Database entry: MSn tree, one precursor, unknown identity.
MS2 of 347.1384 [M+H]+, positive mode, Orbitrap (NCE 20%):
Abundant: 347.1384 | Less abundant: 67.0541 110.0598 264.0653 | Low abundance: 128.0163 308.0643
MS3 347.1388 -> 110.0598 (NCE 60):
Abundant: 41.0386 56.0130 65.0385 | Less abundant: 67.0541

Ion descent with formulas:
C21H19N2O3+ -(C15H11NO2)-> C6H8NO+
Q: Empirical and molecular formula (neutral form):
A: C21H18N2O3
Q: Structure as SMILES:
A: Cc1cc(N2C(=O)c3ccccc3C2=O)ccc1C(=O)N1CC=CCC1
